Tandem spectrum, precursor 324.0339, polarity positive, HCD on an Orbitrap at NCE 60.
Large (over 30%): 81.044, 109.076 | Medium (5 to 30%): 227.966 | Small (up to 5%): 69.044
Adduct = [M+H]+
Formula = C13H14BrN3O2
Groups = carboxylic acid; aniline nitrogen; benzene ring; pyrazole; aryl bromide
Smiles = O=C(O)c1cc(Br)cc(NCCCn2cccn2)c1
